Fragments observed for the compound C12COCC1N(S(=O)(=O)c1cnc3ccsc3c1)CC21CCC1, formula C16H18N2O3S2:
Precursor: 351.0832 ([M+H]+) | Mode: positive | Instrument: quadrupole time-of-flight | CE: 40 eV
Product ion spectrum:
122.0971; 16 / 134.0065; 22 / 134.0969; 17 / 135.0142; 29 / 136.0222; 89 / 152.0171; 32 / 152.1077; 100 / 199.9843; 18
Ion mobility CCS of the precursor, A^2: 179.6
